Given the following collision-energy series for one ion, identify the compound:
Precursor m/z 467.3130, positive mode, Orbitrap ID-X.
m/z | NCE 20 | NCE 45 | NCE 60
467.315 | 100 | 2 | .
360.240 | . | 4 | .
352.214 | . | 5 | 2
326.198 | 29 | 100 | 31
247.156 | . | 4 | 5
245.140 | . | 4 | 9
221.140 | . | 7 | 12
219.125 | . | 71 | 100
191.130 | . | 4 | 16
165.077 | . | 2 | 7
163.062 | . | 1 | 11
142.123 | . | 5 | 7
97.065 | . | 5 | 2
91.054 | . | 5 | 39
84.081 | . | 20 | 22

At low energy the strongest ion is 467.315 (C26H39N6O2+), but at high energy 219.125 (C11H15N4O+) outgrows it.
{"adduct": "[M+H]+", "fragments": "326.198 C18H24N5O+; 221.140 C11H17N4O+; 219.125 C11H15N4O+; 191.130 C10H15N4+; 91.054 C7H7+; 84.081 C5H10N+", "formula": "C26H38N6O2", "smiles": "CC(C)CNc1nc(N2CCN(CC3CCCOC3)CC2)ncc1C(=O)NCc1ccccc1"}
